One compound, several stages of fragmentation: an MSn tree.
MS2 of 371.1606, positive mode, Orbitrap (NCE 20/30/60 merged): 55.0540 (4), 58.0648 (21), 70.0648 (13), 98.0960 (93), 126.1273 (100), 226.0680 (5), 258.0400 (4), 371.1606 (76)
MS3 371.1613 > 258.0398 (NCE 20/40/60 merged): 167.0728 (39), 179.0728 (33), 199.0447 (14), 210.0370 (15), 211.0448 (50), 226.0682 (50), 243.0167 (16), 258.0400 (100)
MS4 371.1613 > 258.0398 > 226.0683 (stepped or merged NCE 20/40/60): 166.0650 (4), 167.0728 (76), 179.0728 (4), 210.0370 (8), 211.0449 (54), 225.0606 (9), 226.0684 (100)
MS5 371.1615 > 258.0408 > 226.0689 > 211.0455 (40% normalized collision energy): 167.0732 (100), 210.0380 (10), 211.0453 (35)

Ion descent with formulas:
C21H27N2S2+ -(C7H15N)-> C14H12NS2+ -(S)-> C14H12NS+ -(CH3)-> C13H9NS+
adduct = [M+H]+
formula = C21H26N2S2
class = Organoheterocyclic compounds > Benzothiazines > Phenothiazines
smiles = CSc1ccc2c(c1)N(CCC1CCCCN1C)c1ccccc1S2
name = thioridazine
